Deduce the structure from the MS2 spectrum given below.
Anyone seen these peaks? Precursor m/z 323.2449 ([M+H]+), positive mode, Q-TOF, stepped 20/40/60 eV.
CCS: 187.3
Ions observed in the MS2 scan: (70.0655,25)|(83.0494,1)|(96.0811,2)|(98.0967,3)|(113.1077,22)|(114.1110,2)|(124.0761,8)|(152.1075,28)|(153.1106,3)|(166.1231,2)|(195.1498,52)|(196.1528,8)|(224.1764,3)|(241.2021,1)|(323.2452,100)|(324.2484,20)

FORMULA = C17H30N4O2
SMILES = CN1CCN(C(=O)CN2CCC(NC(=O)C3CCC3)CC2)CC1
NAME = N-{1-[2-(4-methylpiperazin-1-yl)-2-oxoethyl]piperidin-4-yl}cyclobutanecarboxamide
